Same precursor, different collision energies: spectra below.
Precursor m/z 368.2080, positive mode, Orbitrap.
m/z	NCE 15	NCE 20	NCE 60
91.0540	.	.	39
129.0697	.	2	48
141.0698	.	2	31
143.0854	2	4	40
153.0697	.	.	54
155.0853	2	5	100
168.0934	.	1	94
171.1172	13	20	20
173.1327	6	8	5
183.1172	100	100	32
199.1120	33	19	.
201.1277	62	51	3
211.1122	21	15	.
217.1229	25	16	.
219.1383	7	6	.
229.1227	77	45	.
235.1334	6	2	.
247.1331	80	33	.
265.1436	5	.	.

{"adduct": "[M+NH4]+", "fragments": "247.1331 C15H19O3+, 229.1227 C15H17O2+, 217.1229 C14H17O2+, 211.1122 C15H15O+, 201.1277 C14H17O+, 199.1120 C14H15O+, 183.1172 C14H15+", "formula": "C19H26O6", "class": "Lipids and lipid-like molecules > Prenol lipids > Terpene lactones", "smiles": "C=C(C)C(=O)OC1CC(CO)CCCC(CO)=CC2OC(=O)C(=C)C21", "reported_from": "Sigesbeckia orientalis, Parkinsonia aculeata"}
